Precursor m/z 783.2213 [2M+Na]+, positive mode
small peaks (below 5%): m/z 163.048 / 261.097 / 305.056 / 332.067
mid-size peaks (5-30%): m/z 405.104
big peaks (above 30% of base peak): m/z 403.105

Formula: C16H20N4O5S
Rdbe: 9
Smiles: C(=O)(CN(C)S(=O)(=O)c1ccccc1)N(C)CC(=O)Nc1cc(C)on1
Instrument: Bruker timsTOF Pro 2
Collision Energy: 20/40/60 eV combined
Ccs: 261.7
